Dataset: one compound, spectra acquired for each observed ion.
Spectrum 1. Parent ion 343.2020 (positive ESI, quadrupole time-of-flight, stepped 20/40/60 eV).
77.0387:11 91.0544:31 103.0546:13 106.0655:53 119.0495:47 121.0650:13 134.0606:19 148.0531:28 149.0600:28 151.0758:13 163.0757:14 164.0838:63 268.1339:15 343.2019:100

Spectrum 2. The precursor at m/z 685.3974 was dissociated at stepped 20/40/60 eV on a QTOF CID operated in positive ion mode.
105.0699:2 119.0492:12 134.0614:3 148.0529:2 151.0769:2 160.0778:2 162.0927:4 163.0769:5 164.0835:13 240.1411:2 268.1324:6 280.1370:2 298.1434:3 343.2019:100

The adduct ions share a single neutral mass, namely 342.1947 from 343.2020 as [M+H]+, 342.1951 from 685.3974 as [2M+H]+.
formula: C20H26N2O3
fragments: from the [2M+H]+ precursor, 343.2019 C20H27N2O3+, 268.1324 C17H18NO2+, 163.0769 C10H11O2+, 162.0927 C10H12NO+, 119.0492 C8H7O+
smiles: COc1ccc(CCNC(=O)c2ccc(CN(C)C)cc2)cc1OC
